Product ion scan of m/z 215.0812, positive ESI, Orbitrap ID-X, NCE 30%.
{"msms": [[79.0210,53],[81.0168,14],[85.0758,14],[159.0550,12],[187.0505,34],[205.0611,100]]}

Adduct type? [M+H-H2O]+
neutral_monoisotopic_mass: 232.0848
Candidate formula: C12H12N2O3
Observed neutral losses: C2H4 (ethylene) to 187.0505
NP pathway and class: Alkaloids; Nicotinic acid alkaloids
Identify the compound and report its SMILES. CCn1cc(C(=O)O)c(=O)c2ccc(C)nc21
Name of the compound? nalidixic acid
Source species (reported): Phaseolus vulgaris
